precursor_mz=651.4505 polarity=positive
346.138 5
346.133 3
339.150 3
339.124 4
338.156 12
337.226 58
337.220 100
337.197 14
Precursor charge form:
[2M+Na]+
What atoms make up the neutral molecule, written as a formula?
C15H30N4O3
Instrument:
Bruker timsTOF Pro 2
CE:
20 eV
CCS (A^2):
249.5
